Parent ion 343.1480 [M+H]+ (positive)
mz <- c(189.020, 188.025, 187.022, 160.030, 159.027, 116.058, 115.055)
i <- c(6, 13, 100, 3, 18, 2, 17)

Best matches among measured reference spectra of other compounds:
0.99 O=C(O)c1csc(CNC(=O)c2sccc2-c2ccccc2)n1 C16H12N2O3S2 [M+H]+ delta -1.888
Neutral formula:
C19H22N2O2S
Give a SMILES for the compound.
s1ccc(-c2ccccc2)c1C(=O)N1CCC(C(=O)NCC)CC1
Chemical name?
N-ethyl-1-(3-phenylthiophene-2-carbonyl)piperidine-4-carboxamide
Which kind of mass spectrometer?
Bruker timsTOF Pro 2
Which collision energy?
40 eV
CCS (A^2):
179.5
